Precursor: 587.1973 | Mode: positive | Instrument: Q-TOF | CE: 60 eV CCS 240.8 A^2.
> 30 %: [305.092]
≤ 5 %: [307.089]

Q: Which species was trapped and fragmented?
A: [2M+Na]+
Q: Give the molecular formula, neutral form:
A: C13H18N2O3S
